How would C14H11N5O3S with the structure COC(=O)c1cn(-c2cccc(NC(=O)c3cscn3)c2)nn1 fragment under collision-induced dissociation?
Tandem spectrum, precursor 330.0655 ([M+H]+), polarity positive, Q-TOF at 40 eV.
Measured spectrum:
83.991	111
111.986	999
142.029	39
187.033	21
203.027	81
230.039	48
242.039	38
252.022	38
